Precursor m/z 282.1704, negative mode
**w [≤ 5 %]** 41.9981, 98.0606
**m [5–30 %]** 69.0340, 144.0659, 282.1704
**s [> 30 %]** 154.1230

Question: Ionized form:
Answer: [M-H]-
Question: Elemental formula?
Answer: C15H25NO4
Question: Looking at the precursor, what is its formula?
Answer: C15H24NO4-
Question: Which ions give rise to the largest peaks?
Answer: 154.1230 C9H16NO-; 144.0659 C6H10NO3-; 69.0340 C4H5O-
Question: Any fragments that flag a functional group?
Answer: 41.9981 = cyanate
Question: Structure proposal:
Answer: C1CCCCC(CC(=O)N2CCC(O)(C(=O)O)CC2)C1
Question: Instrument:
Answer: Orbitrap ID-X
Question: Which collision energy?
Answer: NCE 45
